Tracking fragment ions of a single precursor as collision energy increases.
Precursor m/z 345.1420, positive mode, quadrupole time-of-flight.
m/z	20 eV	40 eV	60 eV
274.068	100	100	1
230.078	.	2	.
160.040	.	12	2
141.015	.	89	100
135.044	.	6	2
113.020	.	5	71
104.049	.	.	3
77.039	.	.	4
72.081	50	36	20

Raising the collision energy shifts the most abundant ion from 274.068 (C15H10F2NO2+) to 141.015 (C7H3F2O+).
Precursor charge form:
[M+H]+
Write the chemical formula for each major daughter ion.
274.068 C15H10F2NO2+; 160.040 C9H6NO2+; 141.015 C7H3F2O+; 113.020 C6H3F2+; 72.081 C4H10N+
Proposed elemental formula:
C19H18F2N2O2
Which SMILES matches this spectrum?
Cc1cccc(NC(=O)c2cc(F)cc(F)c2)c1C(=O)N1CCCC1
